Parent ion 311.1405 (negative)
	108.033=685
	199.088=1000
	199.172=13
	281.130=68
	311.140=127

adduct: [M-H]-
neutral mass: 312.1474
candidate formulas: C18H20N2O3 (+1.2 ppm), C13H21ClN6O (+4.0 ppm), C18H20F4 (-7.5 ppm), C14H26ClFO4 (-8.3 ppm); 37 CHNOPSFCl formulas within 10 ppm
formula: C18H20N2O3
fragments: 281.130 C17H17N2O2-; 199.088 C12H11N2O-; 108.033 C5H4N2O-
rdbe: 10
groups: amide; alcohol; benzene ring; pyridine
smiles: Cc1ccc(Oc2ccc(NC(=O)C3(CO)CCC3)cn2)cc1
name: 1-(hydroxymethyl)-N-[6-(4-methylphenoxy)pyridin-3-yl]cyclobutane-1-carboxamide
instrument: Bruker timsTOF Pro 2
collision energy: stepped 20/40/60 eV
ccs: 185.4
